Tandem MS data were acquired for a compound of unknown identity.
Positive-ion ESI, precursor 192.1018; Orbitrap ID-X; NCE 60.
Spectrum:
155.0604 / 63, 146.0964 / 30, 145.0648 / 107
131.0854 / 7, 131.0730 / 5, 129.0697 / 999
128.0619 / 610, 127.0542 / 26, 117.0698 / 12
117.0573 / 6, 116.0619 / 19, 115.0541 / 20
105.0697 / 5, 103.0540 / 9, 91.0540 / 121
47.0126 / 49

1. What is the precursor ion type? [M+H]+
2. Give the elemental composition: C11H13NO2
3. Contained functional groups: carboxylic acid; primary amine; benzene ring
4. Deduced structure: NC1(C(=O)O)CCc2ccccc2C1
5. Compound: 2-Aminotetralin-2-carboxylic acid
